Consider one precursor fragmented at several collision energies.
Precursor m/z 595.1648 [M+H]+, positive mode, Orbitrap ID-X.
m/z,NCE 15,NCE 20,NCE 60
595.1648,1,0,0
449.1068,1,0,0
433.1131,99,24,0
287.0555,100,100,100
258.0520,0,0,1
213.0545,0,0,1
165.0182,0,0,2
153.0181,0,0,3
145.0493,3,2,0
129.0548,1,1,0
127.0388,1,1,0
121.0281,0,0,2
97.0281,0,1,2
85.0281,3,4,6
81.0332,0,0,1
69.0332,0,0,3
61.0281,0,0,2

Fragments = 433.1131 C21H21O10+, 287.0555 C15H11O6+
Formula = C27H30O15
Class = Flavonoid glycosides
Np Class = Shikimates and Phenylpropanoids; Flavonoids; Flavonols
Smiles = CC1OC(Oc2cc(O)c3c(=O)c(OC4OC(CO)C(O)C(O)C4O)c(-c4ccc(O)cc4)oc3c2)C(O)C(O)C1O
